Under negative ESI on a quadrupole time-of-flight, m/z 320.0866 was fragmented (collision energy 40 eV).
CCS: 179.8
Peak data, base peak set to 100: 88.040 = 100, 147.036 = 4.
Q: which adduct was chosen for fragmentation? [M-H]-. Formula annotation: C12H14F3N3O4. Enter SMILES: O=C(O)CCNC(=O)NCc1cccnc1OCC(F)(F)F.
